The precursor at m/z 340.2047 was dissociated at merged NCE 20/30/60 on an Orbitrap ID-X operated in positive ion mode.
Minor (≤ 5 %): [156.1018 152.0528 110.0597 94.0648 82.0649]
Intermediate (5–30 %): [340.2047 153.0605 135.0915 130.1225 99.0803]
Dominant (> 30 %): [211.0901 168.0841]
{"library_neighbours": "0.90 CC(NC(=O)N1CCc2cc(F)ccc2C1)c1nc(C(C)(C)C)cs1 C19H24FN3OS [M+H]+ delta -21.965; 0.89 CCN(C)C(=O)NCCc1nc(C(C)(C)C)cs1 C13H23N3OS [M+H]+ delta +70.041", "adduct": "[M+H]+", "formula": "C17H29N3O2S", "fragments": "211.0901 C10H15N2OS+; 168.0841 C9H14NS+; 153.0605 C8H11NS+; 152.0528 C8H10NS+; 135.0915 C8H11N2+; 130.1225 C7H16NO+; 99.0803 C6H11O+; 82.0649 C5H8N+", "smiles": "CC(NC(=O)N(C)CC1CCOCC1)c1nc(C(C)(C)C)cs1"}
